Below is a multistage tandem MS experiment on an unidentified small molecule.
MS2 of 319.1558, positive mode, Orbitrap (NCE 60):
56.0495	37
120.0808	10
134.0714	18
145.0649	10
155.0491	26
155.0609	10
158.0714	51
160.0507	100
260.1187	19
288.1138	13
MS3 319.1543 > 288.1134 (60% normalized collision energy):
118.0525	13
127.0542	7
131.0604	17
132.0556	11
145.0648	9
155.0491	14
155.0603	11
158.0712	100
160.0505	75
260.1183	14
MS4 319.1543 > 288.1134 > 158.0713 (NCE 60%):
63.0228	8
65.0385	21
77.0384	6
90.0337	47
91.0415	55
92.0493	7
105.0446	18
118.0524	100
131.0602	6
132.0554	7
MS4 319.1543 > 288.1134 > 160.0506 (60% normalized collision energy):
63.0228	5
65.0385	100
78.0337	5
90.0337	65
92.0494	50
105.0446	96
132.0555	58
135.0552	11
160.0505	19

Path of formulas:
C19H19N4O+ -(CH5N)-> C18H14N3O+
Which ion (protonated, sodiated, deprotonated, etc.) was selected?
[M+H]+
MolecularFormula:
C19H18N4O
Structure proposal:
CNC(=O)C1=C(C)Nc2nc3ccccc3n2C1c1ccccc1
